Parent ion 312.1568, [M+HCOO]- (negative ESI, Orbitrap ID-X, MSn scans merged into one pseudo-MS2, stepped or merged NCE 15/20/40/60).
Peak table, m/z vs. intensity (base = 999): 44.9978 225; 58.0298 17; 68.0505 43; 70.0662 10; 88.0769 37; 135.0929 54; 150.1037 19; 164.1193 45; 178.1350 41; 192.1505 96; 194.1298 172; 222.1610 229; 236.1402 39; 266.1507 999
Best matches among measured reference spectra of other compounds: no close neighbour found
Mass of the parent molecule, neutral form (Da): 267.1583
Deduce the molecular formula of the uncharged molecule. C13H21N3O3
Which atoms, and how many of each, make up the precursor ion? C14H22N3O5-
SMILES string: CCN(CCO)c1cc(C(C)(C)C)nc(C(=O)O)n1
